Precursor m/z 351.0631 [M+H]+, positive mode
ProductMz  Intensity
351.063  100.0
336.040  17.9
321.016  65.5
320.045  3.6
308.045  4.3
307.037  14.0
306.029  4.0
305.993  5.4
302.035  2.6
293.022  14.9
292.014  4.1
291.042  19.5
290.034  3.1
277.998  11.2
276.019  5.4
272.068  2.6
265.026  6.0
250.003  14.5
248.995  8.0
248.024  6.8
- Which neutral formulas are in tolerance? C8H17ClFN4O6P (0.0 ppm), C17H15ClO6 (+0.3 ppm), C16H12F6S (-1.6 ppm), C17H16FO3PS (+4.7 ppm); 69 CHNOPSFCl formulas within 5 ppm
- What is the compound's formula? C17H15ClO6
- Annotate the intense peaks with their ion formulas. 336.040 C16H13ClO6+, 321.016 C15H10ClO6+, 307.037 C15H12ClO5+, 293.022 C14H10ClO5+, 291.042 C15H12ClO4+, 277.998 C13H7ClO5+, 250.003 C12H7ClO4+, 248.995 C12H6ClO4+
- What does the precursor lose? CH3 (a methyl radical) to 336.040
- Number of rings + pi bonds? 10
- Superclass/class: Benzofurans
- npclassifier: Polyketides / Aromatic polyketides / Griseofulvins
- Which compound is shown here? Dehydrogriseofulvin
- Annotation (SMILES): COC1=CC(=O)C=C(C)C12Oc1c(Cl)c(OC)cc(OC)c1C2=O
- Occurs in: Penicillium concentricum
- Which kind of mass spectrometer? Orbitrap ID-X, MSn scans merged into one pseudo-MS2
- Collision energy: stepped or merged NCE 20/40/45/60
